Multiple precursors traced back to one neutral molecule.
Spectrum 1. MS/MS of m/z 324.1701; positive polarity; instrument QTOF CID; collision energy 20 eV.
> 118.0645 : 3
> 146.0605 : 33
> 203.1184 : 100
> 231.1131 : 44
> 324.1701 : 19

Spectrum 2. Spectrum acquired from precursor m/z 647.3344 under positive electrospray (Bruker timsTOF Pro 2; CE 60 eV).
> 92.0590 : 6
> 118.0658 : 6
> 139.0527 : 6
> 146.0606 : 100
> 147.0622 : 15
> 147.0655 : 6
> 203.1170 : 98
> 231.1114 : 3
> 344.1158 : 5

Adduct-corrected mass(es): 323.1628 from 324.1701 as [M+H]+, 323.1636 from 647.3344 as [2M+H]+.
- Which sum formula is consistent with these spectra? C19H21N3O2
- Which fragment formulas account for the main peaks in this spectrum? from the [M+H]+ precursor, 231.1131 C13H15N2O2+, 203.1184 C12H15N2O+, 146.0605 C9H8NO+
- Connectivity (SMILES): CC(C)(NC(=O)C1CC1c1cccnc1)C(=O)Nc1ccccc1
